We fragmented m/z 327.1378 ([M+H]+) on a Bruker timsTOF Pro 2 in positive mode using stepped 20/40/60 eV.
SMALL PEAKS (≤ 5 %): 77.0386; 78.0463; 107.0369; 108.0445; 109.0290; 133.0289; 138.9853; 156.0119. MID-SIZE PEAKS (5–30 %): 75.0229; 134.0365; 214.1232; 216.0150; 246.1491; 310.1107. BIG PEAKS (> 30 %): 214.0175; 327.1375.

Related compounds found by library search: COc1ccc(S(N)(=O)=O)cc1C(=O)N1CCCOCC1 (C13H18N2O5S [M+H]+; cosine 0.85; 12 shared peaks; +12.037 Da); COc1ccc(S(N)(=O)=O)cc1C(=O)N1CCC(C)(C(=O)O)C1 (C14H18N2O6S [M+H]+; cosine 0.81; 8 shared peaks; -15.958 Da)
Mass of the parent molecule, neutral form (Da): 326.1300
Formula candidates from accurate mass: C15H22N2O4S (+1.5 ppm), C10H23ClN6O2S (+4.1 ppm), C14H25Cl2FN2O (-7.0 ppm); 53 CHNOPSFCl formulas within 10 ppm
What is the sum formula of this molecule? C15H22N2O4S
Precursor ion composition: C15H23N2O4S+
Best-matching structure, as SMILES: COc1ccc(S(N)(=O)=O)cc1C(=O)N1CC(C)CC(C)C1
